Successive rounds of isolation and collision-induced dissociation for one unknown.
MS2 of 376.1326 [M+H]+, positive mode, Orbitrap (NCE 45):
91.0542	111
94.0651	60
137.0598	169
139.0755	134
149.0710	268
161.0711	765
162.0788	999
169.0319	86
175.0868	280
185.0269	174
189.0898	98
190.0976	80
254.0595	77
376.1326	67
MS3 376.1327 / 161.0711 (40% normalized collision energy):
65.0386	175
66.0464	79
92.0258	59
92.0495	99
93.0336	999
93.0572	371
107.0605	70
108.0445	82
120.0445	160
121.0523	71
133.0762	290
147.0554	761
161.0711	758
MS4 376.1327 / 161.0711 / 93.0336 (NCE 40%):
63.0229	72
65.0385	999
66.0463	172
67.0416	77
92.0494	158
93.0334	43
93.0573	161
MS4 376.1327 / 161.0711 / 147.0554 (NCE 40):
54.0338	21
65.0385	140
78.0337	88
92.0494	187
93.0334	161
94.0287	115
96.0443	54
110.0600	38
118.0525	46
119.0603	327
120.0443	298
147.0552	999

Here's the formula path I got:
C18H22N3O4S+, minus C9H13NO3S gives C9H9N2O+, minus CH2 gives C8H7N2O+
Neutral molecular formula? C18H21N3O4S
Write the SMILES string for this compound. c1cc(OC)cc(C)c1S(=O)(=O)NCCc1nc(-c2ccco2)cn1C
